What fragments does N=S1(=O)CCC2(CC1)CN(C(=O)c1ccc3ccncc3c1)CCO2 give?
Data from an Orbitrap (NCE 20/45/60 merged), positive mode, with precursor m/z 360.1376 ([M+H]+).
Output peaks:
up to 5%: 129.057,130.065,199.086,343.111
5 to 30%: 128.049,146.060
over 30%: 156.044,360.137
